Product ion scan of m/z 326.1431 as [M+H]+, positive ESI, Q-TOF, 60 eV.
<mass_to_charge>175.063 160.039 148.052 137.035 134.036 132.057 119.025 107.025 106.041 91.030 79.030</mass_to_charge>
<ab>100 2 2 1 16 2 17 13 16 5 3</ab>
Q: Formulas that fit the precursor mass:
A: C14H17F2N5O2 (+2.4 ppm), C19H20ClN3 (+3.8 ppm), C12H25FN3O2PS (-9.5 ppm), C12H16F5N5 (+10.0 ppm); 37 CHNOPSFCl formulas within 10 ppm
Q: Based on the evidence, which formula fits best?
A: C14H17F2N5O2
Q: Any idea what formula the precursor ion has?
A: C14H18F2N5O2+
Q: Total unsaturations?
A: 8
Q: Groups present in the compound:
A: alcohol, urea, pyridine, piperidine
Q: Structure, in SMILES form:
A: Cc1nc2ccc(NC(=O)N3CCC(F)(F)C(CO)C3)cn2n1
